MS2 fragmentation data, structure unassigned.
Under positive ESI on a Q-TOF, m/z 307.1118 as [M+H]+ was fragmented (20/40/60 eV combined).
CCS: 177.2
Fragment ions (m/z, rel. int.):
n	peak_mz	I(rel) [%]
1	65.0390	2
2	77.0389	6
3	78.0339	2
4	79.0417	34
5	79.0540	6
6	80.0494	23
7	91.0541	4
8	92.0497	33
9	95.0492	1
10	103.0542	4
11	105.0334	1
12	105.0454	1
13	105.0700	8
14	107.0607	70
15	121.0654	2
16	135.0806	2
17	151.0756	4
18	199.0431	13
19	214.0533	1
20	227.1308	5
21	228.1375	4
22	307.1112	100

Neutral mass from [M+H]+: 307.1118 - 1.0073 = 306.1045 Da.
Taking C15H18N2O3S from the 51 candidates at 10 ppm (+2.3 ppm error, RDBE 8).
Assign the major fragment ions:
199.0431 C9H11O3S+, loss of C6H8N2
107.0607 C6H7N2+, loss of C9H12O3S
92.0497 C6H6N+, loss of C9H13NO3S
80.0494 C5H6N+, loss of C10H13NO3S
79.0417 C5H5N+, loss of C10H14NO3S
Answer: C15H18N2O3S, CCc1ccc(OC)c(S(=O)(=O)NCc2cccnc2)c1
